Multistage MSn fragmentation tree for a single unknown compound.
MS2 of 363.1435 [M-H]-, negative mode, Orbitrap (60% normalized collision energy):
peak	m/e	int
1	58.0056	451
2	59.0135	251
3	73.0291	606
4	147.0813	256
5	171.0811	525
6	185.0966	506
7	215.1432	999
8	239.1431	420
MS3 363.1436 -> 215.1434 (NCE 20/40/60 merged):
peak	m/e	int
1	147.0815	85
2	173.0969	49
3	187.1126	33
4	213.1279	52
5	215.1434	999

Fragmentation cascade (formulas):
C19H23O7- -(C4H4O6)-> C15H19O-
1. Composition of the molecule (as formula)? C19H24O7
2. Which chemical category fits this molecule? Diterpenoids
3. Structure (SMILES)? C12(C)C(=O)OC3(C(O)C(O)C1O)C1CCC4CC1(CC4=C)C(C(=O)O)C23
4. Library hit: Gibberellin A79
